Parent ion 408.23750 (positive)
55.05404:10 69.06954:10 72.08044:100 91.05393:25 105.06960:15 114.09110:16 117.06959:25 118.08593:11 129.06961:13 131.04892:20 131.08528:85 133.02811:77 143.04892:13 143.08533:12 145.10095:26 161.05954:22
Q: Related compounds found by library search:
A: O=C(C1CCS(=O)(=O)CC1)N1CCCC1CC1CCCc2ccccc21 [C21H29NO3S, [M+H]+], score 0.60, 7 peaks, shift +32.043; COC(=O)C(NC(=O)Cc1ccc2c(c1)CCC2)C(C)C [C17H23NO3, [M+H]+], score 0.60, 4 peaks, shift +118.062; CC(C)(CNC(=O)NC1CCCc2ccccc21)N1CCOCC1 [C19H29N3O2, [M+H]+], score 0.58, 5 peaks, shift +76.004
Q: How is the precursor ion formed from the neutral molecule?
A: [M+H]+
Q: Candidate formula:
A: C22H33NO6
Q: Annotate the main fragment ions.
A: 133.02811 C8H5O2+, 131.08528 C10H11+, 72.08044 C4H10N+
Q: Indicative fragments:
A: 72.08044 = valine immonium
Q: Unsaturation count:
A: 7
Q: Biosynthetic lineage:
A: Terpenoids / Sesquiterpenoids
Q: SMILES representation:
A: CC(=O)NC(C(=O)OC1CCC(C)(C)C2CC=C3C(=O)OCC3(O)C12C)C(C)C
Q: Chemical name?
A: Berkedrimane B
Q: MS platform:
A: Orbitrap ID-X
Q: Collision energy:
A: 60% (normalized)
